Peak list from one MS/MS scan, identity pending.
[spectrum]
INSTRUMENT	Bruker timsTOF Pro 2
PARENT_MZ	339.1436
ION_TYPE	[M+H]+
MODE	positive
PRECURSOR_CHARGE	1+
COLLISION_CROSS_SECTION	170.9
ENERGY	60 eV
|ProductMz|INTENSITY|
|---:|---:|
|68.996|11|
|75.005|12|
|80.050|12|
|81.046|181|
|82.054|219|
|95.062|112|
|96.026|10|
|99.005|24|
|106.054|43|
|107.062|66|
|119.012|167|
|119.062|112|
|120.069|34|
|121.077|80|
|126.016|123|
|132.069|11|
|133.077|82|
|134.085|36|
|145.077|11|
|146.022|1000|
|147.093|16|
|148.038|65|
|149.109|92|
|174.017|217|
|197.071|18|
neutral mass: 338.1354
precursor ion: C16H18F3N4O+
fragments: 174.017 C7H3F3NO+, 148.038 C6H5F3N+, 146.022 C6H3F3N+, 82.054 C4H6N2+
formula: C16H17F3N4O
rdbe: 9
groups: amide, pyridine, piperidine, imidazole, trifluoromethyl
smiles: O=C(c1ccncc1C(F)(F)F)N1CCC(Cc2ncc[nH]2)CC1
